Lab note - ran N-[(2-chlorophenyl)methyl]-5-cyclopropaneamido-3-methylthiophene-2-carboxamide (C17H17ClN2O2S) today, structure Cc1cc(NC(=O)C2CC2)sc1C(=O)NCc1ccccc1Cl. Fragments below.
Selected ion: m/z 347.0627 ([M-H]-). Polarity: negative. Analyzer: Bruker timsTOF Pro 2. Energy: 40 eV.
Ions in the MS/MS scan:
347.0631	6	C17H16ClN2O2S-
278.0280	7	C16H8NO2S-
245.0482	4
238.0090	5
205.0437	5	C10H9N2OS-
180.0485	100	C9H10NOS-
136.0094	3	C6H4N2S-
111.0147	45	C5H5NS-
CCS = 189.9
